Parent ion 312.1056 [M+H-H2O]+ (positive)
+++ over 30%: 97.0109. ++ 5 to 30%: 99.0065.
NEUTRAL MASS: 329.1086
CANDIDATE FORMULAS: C9H21FN5O3PS (+0.6 ppm), C18H19NO3S (+1.0 ppm), C19H12FN5 (+3.7 ppm), C15H18ClF2N3O (-5.3 ppm), C16H16FN5S (-6.6 ppm); 55 CHNOPSFCl formulas within 10 ppm
FORMULA: C18H19NO3S
PRECURSOR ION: C18H18NO2S+
FRAGMENTS: 97.0109 C5H5S+
NAME: rac-(1R,3S)-3-{phenyl[(thiophen-3-yl)methyl]carbamoyl}cyclopentane-1-carboxylic acid
SMILES: O=C(O)C1CCC(C(=O)N(Cc2ccsc2)c2ccccc2)C1
INSTRUMENT: Bruker timsTOF Pro 2
COLLISION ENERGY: 40 eV
CCS: 167.9
